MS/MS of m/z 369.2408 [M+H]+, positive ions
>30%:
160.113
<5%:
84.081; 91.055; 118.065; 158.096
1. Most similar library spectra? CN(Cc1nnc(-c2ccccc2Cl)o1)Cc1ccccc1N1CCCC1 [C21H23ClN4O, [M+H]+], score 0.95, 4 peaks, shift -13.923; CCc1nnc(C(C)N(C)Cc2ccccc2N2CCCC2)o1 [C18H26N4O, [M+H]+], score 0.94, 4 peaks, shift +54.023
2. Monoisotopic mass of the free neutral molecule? 368.2325
3. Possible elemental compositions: C18H33N4O2P (-1.6 ppm), C17H37O6P (+2.0 ppm), C20H28N6O (+2.9 ppm), C19H32N2O5 (+6.5 ppm); 34 CHNOPSFCl formulas within 10 ppm
4. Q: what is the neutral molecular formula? C20H28N6O
5. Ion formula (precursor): C20H29N6O+
6. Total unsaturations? 10
7. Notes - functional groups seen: amide, secondary amine, aniline nitrogen, benzene ring, piperidine, pyrrolidine
8. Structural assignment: c1ccc(N2CCCC2)c(CN(C)C(=O)c2cn(C3CCNCC3)nn2)c1
9. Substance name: N-methyl-1-(piperidin-4-yl)-N-{[2-(pyrrolidin-1-yl)phenyl]methyl}-1H-1,2,3-triazole-4-carboxamide
10. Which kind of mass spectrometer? Bruker timsTOF Pro 2
11. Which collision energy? 40 eV
12. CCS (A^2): 194.9
